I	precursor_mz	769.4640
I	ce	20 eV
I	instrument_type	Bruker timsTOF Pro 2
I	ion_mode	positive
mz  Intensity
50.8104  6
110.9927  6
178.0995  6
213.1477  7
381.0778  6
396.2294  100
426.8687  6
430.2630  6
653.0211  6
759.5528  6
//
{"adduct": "[2M+Na]+", "formula": "C21H31N3O3", "groups": "amide, tertiary amine, benzene ring, piperidine, morpholine", "smiles": "Cc1cc(C)cc(C(=O)NCC(=O)N2CCC(CN3CCOCC3)CC2)c1"}
